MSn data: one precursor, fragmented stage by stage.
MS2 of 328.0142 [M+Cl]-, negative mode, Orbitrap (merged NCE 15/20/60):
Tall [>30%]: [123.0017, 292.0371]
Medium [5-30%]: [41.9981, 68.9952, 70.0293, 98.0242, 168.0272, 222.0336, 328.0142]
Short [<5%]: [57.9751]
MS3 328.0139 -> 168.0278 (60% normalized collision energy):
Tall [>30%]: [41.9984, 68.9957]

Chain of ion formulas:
C10H10ClF3N3O2S- -(C5H5ClN2S)-> C5H5F3NO2-
{"formula": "C10H10F3N3O2S", "smiles": "CC(O)(CNC(=O)c1csc2cncn12)C(F)(F)F"}
